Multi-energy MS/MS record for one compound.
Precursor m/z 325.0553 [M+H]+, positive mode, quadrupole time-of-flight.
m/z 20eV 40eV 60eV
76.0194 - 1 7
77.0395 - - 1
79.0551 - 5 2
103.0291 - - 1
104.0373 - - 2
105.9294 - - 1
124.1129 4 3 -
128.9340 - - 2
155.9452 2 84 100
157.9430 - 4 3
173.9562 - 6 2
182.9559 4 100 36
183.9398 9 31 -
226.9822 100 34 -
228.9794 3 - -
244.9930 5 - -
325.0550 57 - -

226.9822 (C8H8BrN2O+) dominates at low energy and 155.9452 (C5H3BrN+) at high energy.
fragments	226.9822 C8H8BrN2O+, 183.9398 C6H3BrNO+, 182.9559 C6H4BrN2+, 155.9452 C5H3BrN+
formula	C14H17BrN2O2
smiles	O=C(c1ncccc1Br)N1CCOC2CCCCC21
